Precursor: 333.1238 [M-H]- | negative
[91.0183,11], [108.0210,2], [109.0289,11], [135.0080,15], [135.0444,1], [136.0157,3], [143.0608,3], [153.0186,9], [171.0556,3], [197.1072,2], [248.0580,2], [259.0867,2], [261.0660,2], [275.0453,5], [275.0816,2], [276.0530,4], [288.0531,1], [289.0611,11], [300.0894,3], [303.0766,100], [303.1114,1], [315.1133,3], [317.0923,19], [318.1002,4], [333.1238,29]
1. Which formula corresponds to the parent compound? C20H18N2O3
2. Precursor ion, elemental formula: C20H17N2O3-
3. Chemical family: Organoheterocyclic compounds > Benzopyrans
4. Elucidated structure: CC(C)c1oc2cc(O)ccc2c(=O)c1-c1nc2ccccc2n1C
5. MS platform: Orbitrap ID-X
6. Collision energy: NCE 60
